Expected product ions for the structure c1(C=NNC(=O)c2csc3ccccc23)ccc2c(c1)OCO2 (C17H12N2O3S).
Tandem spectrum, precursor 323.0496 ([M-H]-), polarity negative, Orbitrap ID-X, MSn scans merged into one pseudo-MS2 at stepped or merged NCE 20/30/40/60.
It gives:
(41.9982,26) = CNO-,
(56.9804,19),
(81.9756,42),
(90.0350,8) = C6H4N-,
(91.0184,3) = C6H3O-,
(109.0292,3) = C6H5O2-,
(118.0297,50) = C7H4NO-,
(133.0114,38) = C8H5S-,
(158.0068,48) = C9H4NS-,
(174.0012,11) = C9H4NOS-,
(176.0173,7) = C9H6NOS-,
(201.0124,4) = C10H5N2OS-,
(239.0533,3),
(266.0406,6),
(267.0490,3),
(267.0594,5) = C15H11N2OS-,
(275.0286,3) = C16H7N2OS-,
(295.0436,3),
(295.0541,22) = C16H11N2O2S-,
(323.0496,100) = C17H11N2O3S-
